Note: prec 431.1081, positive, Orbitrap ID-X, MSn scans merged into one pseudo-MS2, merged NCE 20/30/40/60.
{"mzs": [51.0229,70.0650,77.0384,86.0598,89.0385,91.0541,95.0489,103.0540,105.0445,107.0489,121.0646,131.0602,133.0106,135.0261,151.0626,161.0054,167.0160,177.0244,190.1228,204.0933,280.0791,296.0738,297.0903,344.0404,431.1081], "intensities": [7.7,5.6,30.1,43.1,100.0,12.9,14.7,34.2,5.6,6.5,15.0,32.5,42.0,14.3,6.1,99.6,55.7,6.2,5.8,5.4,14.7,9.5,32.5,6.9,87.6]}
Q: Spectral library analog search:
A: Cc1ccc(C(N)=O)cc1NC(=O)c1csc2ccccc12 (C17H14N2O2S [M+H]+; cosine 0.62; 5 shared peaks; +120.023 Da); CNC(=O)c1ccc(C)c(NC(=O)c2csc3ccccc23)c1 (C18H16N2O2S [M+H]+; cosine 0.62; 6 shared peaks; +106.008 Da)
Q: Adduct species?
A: [M+H]+
Q: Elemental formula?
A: C21H22N2O4S2
Q: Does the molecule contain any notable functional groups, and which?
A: amide, sulfonamide, benzene ring, morpholine, thiophene
Q: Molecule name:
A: N-{2-[4-(morpholin-4-ylsulfonyl)phenyl]ethyl}-1-benzothiophene-2-carboxamide
Q: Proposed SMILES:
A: O=C(NCCc1ccc(S(=O)(=O)N2CCOCC2)cc1)c1cc2ccccc2s1
